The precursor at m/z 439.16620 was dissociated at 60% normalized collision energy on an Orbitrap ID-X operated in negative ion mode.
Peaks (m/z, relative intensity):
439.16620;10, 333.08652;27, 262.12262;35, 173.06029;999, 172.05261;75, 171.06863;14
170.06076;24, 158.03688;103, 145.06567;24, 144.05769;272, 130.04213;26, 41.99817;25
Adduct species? [M-H]-. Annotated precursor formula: C27H23N2O4-. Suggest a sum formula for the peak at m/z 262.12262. C18H16NO-. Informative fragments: 41.99817 = cyanate. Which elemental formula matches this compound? C27H24N2O4. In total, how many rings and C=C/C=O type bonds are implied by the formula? 17. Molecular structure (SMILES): O=C1C(=Cc2c(C)cc(O)cc2C)C(=O)N(Cc2ccccc2)C(=O)N1Cc1ccccc1.
